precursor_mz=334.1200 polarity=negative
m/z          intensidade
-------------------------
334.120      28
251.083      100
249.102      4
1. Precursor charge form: [M-H]-
2. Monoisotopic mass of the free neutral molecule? 335.1270
3. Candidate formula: C19H17N3O3
4. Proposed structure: N(Cc1ccccc1)C(=O)c1ccccc1NC(=O)c1cc(C)no1
5. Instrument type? Bruker timsTOF Pro 2
6. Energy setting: 20 eV
7. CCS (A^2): 180.4
